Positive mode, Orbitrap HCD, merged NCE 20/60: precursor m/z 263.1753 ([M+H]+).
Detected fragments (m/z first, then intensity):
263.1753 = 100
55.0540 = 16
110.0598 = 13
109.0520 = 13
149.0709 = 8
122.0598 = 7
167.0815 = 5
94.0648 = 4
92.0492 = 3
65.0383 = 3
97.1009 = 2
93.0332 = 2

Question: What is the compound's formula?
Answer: C15H22N2O2
Question: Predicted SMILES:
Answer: Cc1cc(C(=O)N(C)CC2CCCCC2)cc(=O)[nH]1
